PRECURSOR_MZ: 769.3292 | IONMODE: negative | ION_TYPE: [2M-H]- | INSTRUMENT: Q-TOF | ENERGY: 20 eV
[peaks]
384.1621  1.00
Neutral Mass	385.1689
Formula	C22H24FNO4
Fragments	384.1621 C22H23FNO4-
Rdbe	11
